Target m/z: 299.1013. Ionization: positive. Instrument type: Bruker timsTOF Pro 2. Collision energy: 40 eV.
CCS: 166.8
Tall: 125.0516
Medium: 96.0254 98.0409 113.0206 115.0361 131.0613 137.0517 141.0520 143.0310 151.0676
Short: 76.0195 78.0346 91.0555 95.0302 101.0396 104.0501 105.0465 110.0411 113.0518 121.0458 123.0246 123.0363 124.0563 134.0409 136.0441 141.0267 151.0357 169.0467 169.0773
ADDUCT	[M+H]+
FORMULA	C14H13F3N2O2
NAME	1-(3,4-difluorophenoxy)-3-[(6-fluoropyridin-2-yl)amino]propan-2-ol
SMILES	OC(CNc1cccc(F)n1)COc1ccc(F)c(F)c1
